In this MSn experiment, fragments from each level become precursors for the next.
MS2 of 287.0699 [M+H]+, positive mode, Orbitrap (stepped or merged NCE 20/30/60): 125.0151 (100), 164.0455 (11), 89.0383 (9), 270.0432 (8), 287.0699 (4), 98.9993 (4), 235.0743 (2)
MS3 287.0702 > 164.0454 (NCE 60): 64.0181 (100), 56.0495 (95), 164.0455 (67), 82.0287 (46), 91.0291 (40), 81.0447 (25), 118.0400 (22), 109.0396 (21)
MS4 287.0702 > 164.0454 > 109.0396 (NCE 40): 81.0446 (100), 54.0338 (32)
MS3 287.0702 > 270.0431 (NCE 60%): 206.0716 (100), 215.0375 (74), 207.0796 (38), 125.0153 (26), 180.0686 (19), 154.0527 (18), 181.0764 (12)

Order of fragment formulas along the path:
C14H12ClN4O+ -(H3N)-> C14H9ClN3O+
Question: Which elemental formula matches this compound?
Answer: C14H11ClN4O
Question: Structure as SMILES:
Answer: O=C(NCc1cccc(Cl)c1)c1cc2ncccn2n1
Question: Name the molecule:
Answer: N-(3-chlorobenzyl)pyrazolo[1,5-a]pyrimidine-2-carboxamide
